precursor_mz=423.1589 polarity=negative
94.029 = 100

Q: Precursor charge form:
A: [M+Cl]-
Q: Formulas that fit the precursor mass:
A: C17H31F3O4S (0.0 ppm), C23H32OS2 (+0.1 ppm), C23H24N4O2 (-1.1 ppm), C12H29FN6O5S (-2.4 ppm), C13H33N4O5PS (-3.7 ppm); 43 CHNOPSFCl formulas within 5 ppm
Q: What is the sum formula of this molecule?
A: C23H24N4O2
Q: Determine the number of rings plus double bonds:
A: 14
Q: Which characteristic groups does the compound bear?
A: amide; benzene ring; pyridine; morpholine
Q: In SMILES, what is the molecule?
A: Cc1ccc(Cc2ccccn2)cc1NC(=O)c1cncc(N2CCOCC2)c1
Q: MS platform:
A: Orbitrap ID-X
Q: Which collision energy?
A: NCE 60%
